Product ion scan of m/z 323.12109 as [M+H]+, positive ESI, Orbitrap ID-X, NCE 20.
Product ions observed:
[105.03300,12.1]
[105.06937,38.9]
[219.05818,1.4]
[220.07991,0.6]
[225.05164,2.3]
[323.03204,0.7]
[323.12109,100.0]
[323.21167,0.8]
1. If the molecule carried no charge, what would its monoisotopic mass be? 322.1140
2. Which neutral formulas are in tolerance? C19H18N2OS (-0.5 ppm), C14H18F4N2S (+3.5 ppm), C20H19O2P (+4.8 ppm); 30 CHNOPSFCl formulas within 5 ppm
3. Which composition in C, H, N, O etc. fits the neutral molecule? C19H18N2OS
4. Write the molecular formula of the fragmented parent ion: C19H19N2OS+
5. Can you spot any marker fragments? 105.03300 = benzoyl
6. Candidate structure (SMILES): C(Cn1c(C)csc1=NC(=O)c1ccccc1)c1ccccc1
